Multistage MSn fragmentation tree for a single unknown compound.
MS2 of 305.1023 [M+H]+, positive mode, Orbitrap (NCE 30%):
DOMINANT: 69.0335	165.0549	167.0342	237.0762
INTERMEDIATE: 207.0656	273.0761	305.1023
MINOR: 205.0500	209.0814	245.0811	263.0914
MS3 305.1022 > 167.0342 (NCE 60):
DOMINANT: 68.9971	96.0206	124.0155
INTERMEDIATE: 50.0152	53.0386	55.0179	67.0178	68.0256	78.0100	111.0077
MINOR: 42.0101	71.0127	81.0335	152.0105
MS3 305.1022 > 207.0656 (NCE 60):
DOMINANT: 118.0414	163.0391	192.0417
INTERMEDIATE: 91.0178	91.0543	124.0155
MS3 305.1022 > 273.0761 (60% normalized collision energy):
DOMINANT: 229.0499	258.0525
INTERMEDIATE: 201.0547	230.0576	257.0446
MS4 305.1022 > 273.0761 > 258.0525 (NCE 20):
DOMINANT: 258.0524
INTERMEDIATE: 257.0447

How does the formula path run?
C16H17O6+ -(C8H10O2)-> C8H7O4+
C16H17O6+ -(C5H6O2)-> C11H11O4+
C16H17O6+ -(CH4O)-> C15H13O5+ -(CH3)-> C14H10O5+
Formula	C16H16O6
Class	Benzofurans
Smiles	COC1=CC(=O)CC(C)C12Oc1cc(OC)cc(O)c1C2=O
Name	4-Hydroxy-2',6-dimethoxy-6'-methyl-3H,4'H-spiro[1-benzofuran-2,1'-cyclohex[2]ene]-3,4'-dione
